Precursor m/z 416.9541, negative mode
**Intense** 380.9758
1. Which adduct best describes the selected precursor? [M+Cl]-
2. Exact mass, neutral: 381.9848
3. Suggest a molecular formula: C11H15IN2O3S
4. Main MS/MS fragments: 380.9758 C11H14IN2O3S-
5. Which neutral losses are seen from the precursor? ClH (hydrogen chloride) to 380.9758
6. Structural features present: sulfonamide; benzene ring; morpholine
7. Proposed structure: O=S(=O)(NCc1cccc(I)c1)N1CCOCC1
8. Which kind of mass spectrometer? Orbitrap ID-X
9. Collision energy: 15% (normalized)
